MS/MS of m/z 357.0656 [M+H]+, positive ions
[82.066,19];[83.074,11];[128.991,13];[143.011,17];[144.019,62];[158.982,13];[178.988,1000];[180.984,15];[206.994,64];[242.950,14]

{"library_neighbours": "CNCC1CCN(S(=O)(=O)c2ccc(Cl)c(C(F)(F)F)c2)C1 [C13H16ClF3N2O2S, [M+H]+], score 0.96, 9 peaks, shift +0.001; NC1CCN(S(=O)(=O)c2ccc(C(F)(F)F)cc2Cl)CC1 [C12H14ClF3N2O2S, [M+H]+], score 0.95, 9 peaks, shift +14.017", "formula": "C13H16ClF3N2O2S", "smiles": "CNC1CCN(S(=O)(=O)c2ccc(C(F)(F)F)cc2Cl)CC1", "instrument": "Bruker timsTOF Pro 2", "collision_energy": "60 eV", "ccs": "174.6"}
